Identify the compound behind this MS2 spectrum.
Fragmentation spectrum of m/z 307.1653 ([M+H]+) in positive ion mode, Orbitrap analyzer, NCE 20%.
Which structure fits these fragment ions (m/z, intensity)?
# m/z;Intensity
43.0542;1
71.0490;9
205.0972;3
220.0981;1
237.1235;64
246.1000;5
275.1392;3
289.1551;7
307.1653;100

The [M+H]+ assignment implies a neutral mass of 307.1653 - 1.0073 = 306.1580 Da.
Even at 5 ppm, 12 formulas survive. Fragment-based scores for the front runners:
C16H22N2O4 +0.2 ppm, 98%
C14H24F2N2OS +0.9 ppm, 95%
C11H23ClN6O2 +3.0 ppm, 84%
C10H23N6O3P +3.6 ppm, 88%
m/z 205.0972 -> C11H13N2O2+ (from C16H22N2O4); no match within C14H24F2N2OS.
Fragments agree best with C16H22N2O4, which has 7 rings plus double bonds and a +0.2 ppm error.
What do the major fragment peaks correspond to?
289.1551 C16H21N2O3+, loss of water (H2O)
275.1392 C15H19N2O3+, loss of methanol (CH4O)
246.1000 C13H14N2O3+, loss of C3H9O
237.1235 C12H17N2O3+, loss of C4H6O
205.0972 C11H13N2O2+, loss of C5H10O2
71.0490 C4H7O+, loss of C12H16N2O3
Substructures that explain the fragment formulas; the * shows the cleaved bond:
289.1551 *CCN(CC*)c1ccc(C(=O)OC)cc1NC(=O)CCC
275.1392 *C(=O)c1ccc(N2CCOCC2)c(NC(=O)CCC)c1
246.1000 *CC(=O)Nc1cc(C(*)=O)ccc1N1CCOCC1
237.1235 *Nc1cc(C(=O)OC)ccc1N1CCOCC1
Note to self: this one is C(=O)(CCC)Nc1cc(C(=O)OC)ccc1N1CCOCC1, C16H22N2O4.
